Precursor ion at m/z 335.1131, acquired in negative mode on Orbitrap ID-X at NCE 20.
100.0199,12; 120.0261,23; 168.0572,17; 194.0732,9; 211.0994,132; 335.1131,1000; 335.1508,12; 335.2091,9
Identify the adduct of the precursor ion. [M-H]-. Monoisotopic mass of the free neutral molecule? 336.1209. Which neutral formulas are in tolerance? C13H16F4N4O2 (-1.7 ppm), C16H23F3S2 (+3.1 ppm), C15H20ClF3N2O (-3.7 ppm); 33 CHNOPSFCl formulas within 5 ppm. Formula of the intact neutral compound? C13H16F4N4O2. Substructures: amide, piperazine, pyrimidine, trifluoromethyl, aryl fluoride. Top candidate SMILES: O=c1[nH]c(N2CCN(C(=O)CCC(F)(F)F)CC2)nc(C)c1F.
